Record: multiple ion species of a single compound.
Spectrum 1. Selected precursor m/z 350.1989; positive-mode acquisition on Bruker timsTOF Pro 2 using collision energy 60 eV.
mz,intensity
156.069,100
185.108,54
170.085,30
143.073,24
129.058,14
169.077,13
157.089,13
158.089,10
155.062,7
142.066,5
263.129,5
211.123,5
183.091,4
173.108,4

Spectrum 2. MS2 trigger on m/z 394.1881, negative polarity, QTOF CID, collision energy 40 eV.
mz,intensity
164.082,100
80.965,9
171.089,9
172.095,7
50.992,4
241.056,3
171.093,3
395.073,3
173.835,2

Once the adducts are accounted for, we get 349.1916 from 350.1989 as [M+H]+; 349.1899 from 394.1881 as [M+HCOO]-.
Question: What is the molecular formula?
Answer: C20H23N5O
Question: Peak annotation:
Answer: from the [M+HCOO]- precursor, 171.093 C11H11N2-; 164.082 C8H10N3O-
Question: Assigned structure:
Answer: CCc1ccc2nccc(N3CC(C(N)=O)C(c4cnn(C)c4)C3)c2c1
Question: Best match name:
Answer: (3R,4S)-1-(6-ethylquinolin-4-yl)-4-(1-methyl-1H-pyrazol-4-yl)pyrrolidine-3-carboxamide
